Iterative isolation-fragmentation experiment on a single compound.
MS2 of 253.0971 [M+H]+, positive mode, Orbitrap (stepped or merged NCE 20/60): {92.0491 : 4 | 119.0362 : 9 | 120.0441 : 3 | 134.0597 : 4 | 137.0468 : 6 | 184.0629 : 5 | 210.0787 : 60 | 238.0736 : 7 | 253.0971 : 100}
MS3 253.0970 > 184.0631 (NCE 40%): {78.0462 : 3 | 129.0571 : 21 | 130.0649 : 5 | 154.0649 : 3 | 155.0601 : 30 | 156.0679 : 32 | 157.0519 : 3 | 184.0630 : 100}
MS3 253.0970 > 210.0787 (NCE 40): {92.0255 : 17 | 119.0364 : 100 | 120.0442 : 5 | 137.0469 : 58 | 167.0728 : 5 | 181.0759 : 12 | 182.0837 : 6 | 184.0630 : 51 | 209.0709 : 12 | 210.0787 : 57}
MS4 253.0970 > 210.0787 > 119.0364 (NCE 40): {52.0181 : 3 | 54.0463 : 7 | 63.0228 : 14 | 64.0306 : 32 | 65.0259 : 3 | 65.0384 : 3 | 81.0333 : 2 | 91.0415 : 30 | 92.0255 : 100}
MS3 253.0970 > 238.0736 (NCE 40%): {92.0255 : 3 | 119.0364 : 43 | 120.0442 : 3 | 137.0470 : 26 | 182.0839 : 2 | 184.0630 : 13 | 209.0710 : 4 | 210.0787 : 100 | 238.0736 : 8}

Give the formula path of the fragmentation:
C15H13N2O2+ -(C2H3O)-> C13H10N2O+
C15H13N2O2+ -(CH3)-> C14H10N2O2+
Candidate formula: C15H12N2O2
SMILES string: COc1cccc(-c2nc(=O)c3ccccc3[nH]2)c1
